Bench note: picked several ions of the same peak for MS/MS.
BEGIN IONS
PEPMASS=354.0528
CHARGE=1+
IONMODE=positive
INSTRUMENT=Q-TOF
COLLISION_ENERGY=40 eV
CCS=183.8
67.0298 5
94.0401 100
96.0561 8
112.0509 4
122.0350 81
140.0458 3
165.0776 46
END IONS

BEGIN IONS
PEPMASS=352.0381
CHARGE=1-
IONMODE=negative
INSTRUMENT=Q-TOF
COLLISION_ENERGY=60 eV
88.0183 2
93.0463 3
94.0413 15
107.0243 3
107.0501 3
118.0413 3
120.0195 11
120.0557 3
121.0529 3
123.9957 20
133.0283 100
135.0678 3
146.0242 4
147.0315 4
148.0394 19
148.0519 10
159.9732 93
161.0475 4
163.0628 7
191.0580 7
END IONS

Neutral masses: 353.0455 from 354.0528 as [M+H]+, 353.0454 from 352.0381 as [M-H]-.
Formula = C14H13Cl2N5O2
Fragments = from the [M-H]- precursor, 159.9732 C6H4Cl2N-; 148.0519 C7H6N3O-; 123.9957 C6H3ClN-; 120.0195 C5H2N3O-; 94.0413 C4H4N3-
Smiles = n1ccnc(C(=O)N(C)CC(=O)Nc2ccc(Cl)c(Cl)c2)c1N
